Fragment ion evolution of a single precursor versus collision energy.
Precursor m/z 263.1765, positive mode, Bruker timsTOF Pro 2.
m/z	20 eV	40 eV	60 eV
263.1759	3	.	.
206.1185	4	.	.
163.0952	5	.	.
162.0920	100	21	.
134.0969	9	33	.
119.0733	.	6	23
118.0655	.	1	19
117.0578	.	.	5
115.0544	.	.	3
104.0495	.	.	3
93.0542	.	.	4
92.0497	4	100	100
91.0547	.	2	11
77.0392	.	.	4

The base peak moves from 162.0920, C10H12NO+, at the lowest energy to 92.0497, C6H6N+, at the highest.
Q: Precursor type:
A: [M+H]+
Q: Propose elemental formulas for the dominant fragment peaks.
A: 162.0920 C10H12NO+; 134.0969 C9H12N+; 119.0733 C8H9N+; 118.0655 C8H8N+; 92.0497 C6H6N+
Q: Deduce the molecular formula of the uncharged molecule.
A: C15H22N2O2
Q: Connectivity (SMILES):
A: CC(C)Nc1cccc(C(=O)N(CCO)C2CC2)c1
